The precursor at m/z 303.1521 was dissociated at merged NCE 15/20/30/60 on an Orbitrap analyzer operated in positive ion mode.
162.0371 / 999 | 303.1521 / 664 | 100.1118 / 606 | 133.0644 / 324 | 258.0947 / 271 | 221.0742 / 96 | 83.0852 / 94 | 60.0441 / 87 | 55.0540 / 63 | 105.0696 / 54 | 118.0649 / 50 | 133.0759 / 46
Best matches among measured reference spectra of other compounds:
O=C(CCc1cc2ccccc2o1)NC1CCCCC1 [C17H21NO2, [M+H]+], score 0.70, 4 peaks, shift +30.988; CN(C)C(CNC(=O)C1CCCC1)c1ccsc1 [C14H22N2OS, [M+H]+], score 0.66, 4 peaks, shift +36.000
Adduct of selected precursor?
[M+H]+
Candidate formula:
C17H22N2OS
Peak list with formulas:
258.0947 C15H16NOS+; 162.0371 C9H8NS+; 100.1118 C6H14N+
SMILES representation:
Cn1cc(SCC(=O)NC2CCCCC2)c2ccccc21
